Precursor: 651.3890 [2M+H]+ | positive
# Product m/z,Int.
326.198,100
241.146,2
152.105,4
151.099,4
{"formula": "C18H23N5O", "precursor_ion": "C36H47N10O2+", "smiles": "C1Cn2c(CC)nnc2CN1C(C(=O)NC1CC1)c1ccccc1", "name": "N-cyclopropyl-2-{3-ethyl-5H,6H,7H,8H-[1,2,4]triazolo[4,3-a]pyrazin-7-yl}-2-phenylacetamide", "instrument": "Bruker timsTOF Pro 2", "collision_energy": "40 eV", "ccs": "254.5"}
